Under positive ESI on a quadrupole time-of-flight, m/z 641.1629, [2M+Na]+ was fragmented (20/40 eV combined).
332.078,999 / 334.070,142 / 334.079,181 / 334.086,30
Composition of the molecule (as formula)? C14H16ClN3O3.
